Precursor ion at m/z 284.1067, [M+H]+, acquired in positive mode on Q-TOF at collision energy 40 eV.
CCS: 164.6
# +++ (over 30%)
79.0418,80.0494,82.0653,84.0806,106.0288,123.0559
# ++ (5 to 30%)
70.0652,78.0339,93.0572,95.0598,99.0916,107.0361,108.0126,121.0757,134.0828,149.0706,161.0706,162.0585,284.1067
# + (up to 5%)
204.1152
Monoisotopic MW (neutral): 283.0991. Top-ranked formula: C12H17N3O3S. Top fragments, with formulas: 123.0559 C6H7N2O+; 106.0288 C6H4NO+; 84.0806 C5H10N+; 82.0653 C5H8N+; 79.0418 C5H5N+. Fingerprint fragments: 84.0806 = tetrahydropyridinium (piperidine type). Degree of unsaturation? 6. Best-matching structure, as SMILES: CS(=O)(=O)N1CCC(NC(=O)c2ccncc2)CC1.
